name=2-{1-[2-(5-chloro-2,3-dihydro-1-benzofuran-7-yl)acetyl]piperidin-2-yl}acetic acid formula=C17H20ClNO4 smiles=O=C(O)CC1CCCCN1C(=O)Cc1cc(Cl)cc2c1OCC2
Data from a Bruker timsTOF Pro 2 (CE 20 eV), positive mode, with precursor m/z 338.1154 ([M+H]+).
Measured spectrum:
84.0817 17 C5H10N+
126.0922 2 C7H12NO+
144.1025 100 C7H14NO2+
159.0592 5
167.0269 19 C9H8ClO+
278.0950 36 C15H17ClNO2+
320.1061 33 C17H19ClNO3+
338.1166 97 C17H21ClNO4+
